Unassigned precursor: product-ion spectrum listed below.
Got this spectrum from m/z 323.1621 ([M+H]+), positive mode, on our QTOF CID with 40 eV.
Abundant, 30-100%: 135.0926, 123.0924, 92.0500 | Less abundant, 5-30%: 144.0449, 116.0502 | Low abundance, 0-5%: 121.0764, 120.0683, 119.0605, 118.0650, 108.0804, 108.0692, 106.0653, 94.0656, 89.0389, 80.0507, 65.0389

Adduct [M+H]+ -> M = 323.1621 - 1.0073 = 322.1548 Da
formula_candidates=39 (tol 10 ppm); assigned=C17H18N6O; error=+1.9 ppm; rdbe=12
Formulas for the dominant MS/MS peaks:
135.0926 C8H11N2+, loss of C9H8N4O
123.0924 C7H11N2+, loss of C10H8N4O
121.0764 C7H9N2+, loss of C10H10N4O
116.0502 C8H6N+, loss of C9H13N5O
92.0500 C6H6N+, loss of C11H13N5O
Bond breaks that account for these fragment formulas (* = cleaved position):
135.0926 *Cc1cccnc1N(C)C
123.0924 *c1cccnc1N(C)C
121.0764 *c1cccnc1N(C)C
92.0500 *Cc1cccnc1*
Annotated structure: N-{[2-(dimethylamino)pyridin-3-yl]methyl}-3-(1H-1,2,3-triazol-1-yl)benzamide (C17H18N6O), CN(C)c1ncccc1CNC(=O)c1cccc(-n2ccnn2)c1
